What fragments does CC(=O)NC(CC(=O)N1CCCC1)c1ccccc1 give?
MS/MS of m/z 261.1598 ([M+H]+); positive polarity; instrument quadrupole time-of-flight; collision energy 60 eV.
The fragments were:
72.0815:4 77.0392:37 79.0549:43 98.0604:13 102.0468:4 103.0546:100 106.0658:84 114.0918:5 131.0500:19
